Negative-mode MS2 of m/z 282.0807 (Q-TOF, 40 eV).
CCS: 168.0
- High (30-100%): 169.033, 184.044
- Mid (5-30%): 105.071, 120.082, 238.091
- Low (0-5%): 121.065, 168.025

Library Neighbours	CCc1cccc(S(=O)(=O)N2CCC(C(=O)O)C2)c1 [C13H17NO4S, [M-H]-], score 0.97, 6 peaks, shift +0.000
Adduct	[M-H]-
Formula	C13H17NO4S
Groups	carboxylic acid; sulfonamide; benzene ring; pyrrolidine
Smiles	c1c(S(=O)(=O)N2CCC(C(=O)O)C2)ccc(C)c1C
